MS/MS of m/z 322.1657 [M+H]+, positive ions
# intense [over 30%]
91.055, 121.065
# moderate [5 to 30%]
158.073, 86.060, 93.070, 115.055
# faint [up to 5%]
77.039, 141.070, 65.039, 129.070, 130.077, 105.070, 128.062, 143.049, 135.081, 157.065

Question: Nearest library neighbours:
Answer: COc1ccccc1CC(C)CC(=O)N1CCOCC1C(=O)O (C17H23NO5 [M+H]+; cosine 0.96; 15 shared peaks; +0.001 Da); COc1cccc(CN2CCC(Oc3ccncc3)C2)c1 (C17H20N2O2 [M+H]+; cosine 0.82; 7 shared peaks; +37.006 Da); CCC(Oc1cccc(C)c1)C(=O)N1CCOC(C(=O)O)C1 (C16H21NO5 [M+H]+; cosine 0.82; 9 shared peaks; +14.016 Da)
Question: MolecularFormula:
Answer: C17H23NO5
Question: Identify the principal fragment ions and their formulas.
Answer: 158.073 C11H10O+, 121.065 C8H9O+, 93.070 C7H9+, 91.055 C7H7+, 86.060 C4H8NO+
Question: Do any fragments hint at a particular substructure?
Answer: 91.055 = benzyl/tropylium; 77.039 = phenyl
Question: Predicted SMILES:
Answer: C1CN(C(=O)CC(C)Cc2ccccc2OC)CC(C(=O)O)O1
Question: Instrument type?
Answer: Bruker timsTOF Pro 2
Question: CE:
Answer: 60 eV
Question: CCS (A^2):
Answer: 172.9
